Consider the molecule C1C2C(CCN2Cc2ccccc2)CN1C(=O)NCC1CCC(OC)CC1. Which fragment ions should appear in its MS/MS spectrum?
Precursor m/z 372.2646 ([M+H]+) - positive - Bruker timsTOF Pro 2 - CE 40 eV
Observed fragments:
Tall:
229.135 203.155 91.055
Medium:
186.128 111.092
Short:
372.264 201.139 187.087 125.071 96.081
CCS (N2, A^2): 196.6
